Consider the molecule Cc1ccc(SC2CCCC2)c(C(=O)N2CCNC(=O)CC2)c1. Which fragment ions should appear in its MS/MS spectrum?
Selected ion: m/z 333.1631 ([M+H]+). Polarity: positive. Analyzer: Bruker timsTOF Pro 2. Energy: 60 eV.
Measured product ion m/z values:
- 77.0392, 24 C6H5+
- 79.0545, 45
- 123.0272, 88 C7H7S+
- 142.0785, 56
- 148.0351, 42 C9H8S+
- 151.0218, 78 C8H7OS+
- 153.0709, 44
- 160.0350, 27 C10H8S+
- 161.0428, 44 C10H9S+
- 167.0868, 48
- 168.0936, 45
- 171.0260, 93 C11H7S+
- 184.0343, 44 C12H8S+
- 185.0423, 100 C12H9S+
- 186.0499, 85 C12H10S+
- 201.0732, 56 C13H13S+
